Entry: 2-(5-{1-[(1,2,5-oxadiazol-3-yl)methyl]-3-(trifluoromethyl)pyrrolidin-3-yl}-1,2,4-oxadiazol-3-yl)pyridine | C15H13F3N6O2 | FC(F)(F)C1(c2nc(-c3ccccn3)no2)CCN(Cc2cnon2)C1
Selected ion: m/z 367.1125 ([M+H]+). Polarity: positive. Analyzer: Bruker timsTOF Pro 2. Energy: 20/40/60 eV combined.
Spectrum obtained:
[mass:367.1129 intensity:100 ann:C15H14F3N6O2+; mass:297.0961 intensity:53 ann:C13H12F3N4O+; mass:150.0528 intensity:45 ann:C6H7F3N+; mass:137.0213 intensity:40; mass:285.0961 intensity:27 ann:C12H12F3N4O+; mass:78.0343 intensity:22 ann:C5H4N+; mass:109.0264 intensity:22 ann:C4H4F3+; mass:132.0561 intensity:20 ann:C7H6N3+]
CCS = 175.0
